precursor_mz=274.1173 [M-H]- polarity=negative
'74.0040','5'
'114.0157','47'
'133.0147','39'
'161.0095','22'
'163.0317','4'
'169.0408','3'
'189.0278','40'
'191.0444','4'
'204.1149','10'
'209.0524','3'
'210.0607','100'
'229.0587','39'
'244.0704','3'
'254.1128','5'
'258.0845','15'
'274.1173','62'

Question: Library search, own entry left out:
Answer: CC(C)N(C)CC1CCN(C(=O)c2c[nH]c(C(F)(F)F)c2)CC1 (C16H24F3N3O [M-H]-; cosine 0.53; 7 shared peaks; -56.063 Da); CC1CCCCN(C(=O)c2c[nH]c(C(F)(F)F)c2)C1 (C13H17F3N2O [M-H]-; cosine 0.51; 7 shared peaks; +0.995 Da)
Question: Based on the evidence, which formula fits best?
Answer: C12H16F3N3O
Question: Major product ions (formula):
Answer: 210.0607 C10H8F2N2O-; 189.0278 C7H4F3N2O-; 114.0157 C5H2F2N-
Question: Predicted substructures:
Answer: amide, tertiary amine, pyrrolidine, trifluoromethyl
Question: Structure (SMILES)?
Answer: CN(C)C1CCN(C(=O)c2c[nH]c(C(F)(F)F)c2)C1
Question: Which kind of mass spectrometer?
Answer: Bruker timsTOF Pro 2
Question: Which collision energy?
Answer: 40 eV
Question: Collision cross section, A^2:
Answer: 163.3
